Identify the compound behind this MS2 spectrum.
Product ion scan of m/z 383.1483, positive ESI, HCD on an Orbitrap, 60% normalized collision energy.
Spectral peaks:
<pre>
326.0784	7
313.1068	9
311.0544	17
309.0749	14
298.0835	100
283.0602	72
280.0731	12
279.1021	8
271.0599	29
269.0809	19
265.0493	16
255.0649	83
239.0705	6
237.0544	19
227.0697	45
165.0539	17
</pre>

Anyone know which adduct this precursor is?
[M+H-H2O]+
Suggest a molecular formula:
C22H24O7
Title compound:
Heteroclitin G
Top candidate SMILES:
COC1=C(OC)C(=O)C23C(=C1)CC(C)C2(C)C(O)c1cc2c(c(OC)c13)OCO2
